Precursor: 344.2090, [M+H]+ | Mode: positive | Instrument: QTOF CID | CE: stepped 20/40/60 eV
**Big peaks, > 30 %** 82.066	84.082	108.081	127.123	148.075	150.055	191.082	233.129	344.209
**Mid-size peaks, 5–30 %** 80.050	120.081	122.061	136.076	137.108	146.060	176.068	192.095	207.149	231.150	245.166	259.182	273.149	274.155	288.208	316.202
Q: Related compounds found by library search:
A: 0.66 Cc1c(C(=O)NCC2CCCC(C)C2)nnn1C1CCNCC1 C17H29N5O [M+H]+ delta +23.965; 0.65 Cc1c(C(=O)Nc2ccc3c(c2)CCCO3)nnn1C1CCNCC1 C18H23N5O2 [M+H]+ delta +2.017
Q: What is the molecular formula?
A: C18H25N5O2
Q: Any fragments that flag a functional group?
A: 84.082 = tetrahydropyridinium (piperidine type)
Q: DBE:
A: 9
Q: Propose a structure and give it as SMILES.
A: CCCOc1ccccc1NC(=O)c1nnn(C2CCNCC2)c1C
